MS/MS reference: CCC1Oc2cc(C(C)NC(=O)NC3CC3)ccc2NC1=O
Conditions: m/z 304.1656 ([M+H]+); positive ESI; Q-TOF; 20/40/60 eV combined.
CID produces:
| m/z | rel. int. | ion |
|---|---|---|
| 204.102 | 100 | C12H14NO2+ |
| 136.076 | 22 | C8H10NO+ |
| 91.055 | 11 | C7H7+ |
| 69.034 | 9 | C4H5O+ |
| 162.056 | 7 | C9H8NO2+ |
| 119.050 | 6 | C8H7O+ |
Ion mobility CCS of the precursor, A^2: 176.9
